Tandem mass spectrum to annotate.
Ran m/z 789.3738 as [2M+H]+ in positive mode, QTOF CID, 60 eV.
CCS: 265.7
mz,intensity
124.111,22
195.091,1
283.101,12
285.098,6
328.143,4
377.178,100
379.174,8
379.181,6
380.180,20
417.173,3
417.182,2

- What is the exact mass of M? 394.1823
- Looking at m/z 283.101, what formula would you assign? C14H17ClFN2O+
- Which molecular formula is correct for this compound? C21H28ClFN2O2
- Double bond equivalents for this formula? 8
- Structure, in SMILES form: c1ccc(C2(CNC(=O)N3CCC(O)(C4CC4)CC3)CCCC2)c(F)c1Cl
